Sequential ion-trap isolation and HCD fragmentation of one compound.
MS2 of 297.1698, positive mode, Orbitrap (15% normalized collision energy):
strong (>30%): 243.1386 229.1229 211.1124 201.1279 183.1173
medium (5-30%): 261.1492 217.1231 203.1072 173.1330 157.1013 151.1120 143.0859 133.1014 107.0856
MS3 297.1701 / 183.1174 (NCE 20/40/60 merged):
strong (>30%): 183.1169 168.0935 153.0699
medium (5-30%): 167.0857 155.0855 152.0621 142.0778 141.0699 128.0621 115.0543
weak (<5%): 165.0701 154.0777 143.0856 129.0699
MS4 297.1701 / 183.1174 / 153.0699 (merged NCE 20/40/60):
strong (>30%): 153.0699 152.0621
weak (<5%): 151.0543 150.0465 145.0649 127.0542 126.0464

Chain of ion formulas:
C16H25O5+, minus C2H10O5 gives C14H15+, minus C2H6 gives C12H9+
By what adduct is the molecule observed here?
[M+H]+
Top-ranked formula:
C16H24O5
Q: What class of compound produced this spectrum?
Prenol lipids / Sesquiterpenoids
Which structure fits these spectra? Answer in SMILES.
C=CC1(C)CC(O)C(C(=C)C(=O)OC)C(O)C1C(=C)CO
Which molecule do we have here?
METHYL 2-[4-ETHENYL-2,6-DIHYDROXY-3-(3-HYDROXYPROP-1-EN-2-YL)-4-METHYLCYCLOHEXYL]PROP-2-ENOATE
